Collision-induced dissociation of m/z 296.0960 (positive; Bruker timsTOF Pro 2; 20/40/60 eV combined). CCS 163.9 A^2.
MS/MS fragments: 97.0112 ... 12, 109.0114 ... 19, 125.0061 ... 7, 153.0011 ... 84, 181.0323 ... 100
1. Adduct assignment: [M+H]+
2. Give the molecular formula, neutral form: C14H17NO4S
3. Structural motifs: carboxylic acid, amide, benzene ring
4. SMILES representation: CCS(=O)c1ccccc1C(=O)NC1CC(C(=O)O)C1
